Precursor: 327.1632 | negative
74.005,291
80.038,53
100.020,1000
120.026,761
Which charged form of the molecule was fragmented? [M-H]-. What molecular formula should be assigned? C18H21FN4O. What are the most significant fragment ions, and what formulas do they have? 120.026 C7H3FN-, 80.038 C4H4N2-. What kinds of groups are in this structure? secondary amine, nitrile, benzene ring, pyrazole, aryl fluoride. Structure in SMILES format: CC(NCC1CCCOC1c1ccn[nH]1)c1ccc(C#N)c(F)c1. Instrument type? Bruker timsTOF Pro 2. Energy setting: 60 eV. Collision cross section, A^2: 179.8.
